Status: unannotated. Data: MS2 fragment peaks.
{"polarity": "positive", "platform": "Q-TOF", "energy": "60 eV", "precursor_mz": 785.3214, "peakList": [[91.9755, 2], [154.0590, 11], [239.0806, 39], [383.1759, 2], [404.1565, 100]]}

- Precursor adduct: [2M+Na]+
- Neutral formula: C19H22F3N3O2
- Present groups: amide; benzene ring; trifluoromethyl
- Give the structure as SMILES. O=C(Nc1cc(C(N)=O)n(C)c1)C(Cc1c(C)cc(C)cc1C)C(F)(F)F
